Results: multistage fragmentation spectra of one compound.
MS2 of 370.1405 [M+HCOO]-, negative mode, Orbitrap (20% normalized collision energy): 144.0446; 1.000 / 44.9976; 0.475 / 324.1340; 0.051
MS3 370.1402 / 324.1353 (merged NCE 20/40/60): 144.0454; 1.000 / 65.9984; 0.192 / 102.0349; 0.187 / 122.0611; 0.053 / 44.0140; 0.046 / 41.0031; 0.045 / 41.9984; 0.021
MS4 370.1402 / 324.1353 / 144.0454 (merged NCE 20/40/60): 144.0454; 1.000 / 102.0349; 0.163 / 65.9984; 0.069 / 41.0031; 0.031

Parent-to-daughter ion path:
C19H20N3O5-, minus CH2O2 gives C18H18N3O3-, minus C9H12N2O2 gives C9H6NO-
formula: C18H19N3O3
smiles: Cn1cccc1C(O)CCNC(=O)c1cc(-c2ccccc2)on1
